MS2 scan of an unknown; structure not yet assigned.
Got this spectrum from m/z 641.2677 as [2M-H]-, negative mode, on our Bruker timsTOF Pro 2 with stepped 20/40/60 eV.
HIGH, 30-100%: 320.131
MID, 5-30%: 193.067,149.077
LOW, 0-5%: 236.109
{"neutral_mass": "321.1376", "precursor_ion": "C34H39F2N2O8-", "formula": "C17H20FNO4", "groups": "carboxylic acid; amide; benzene ring; morpholine; aryl fluoride", "name": "2-{4-[1-(4-fluorophenyl)cyclobutanecarbonyl]morpholin-2-yl}acetic acid", "smiles": "O=C(O)CC1CN(C(=O)C2(c3ccc(F)cc3)CCC2)CCO1"}
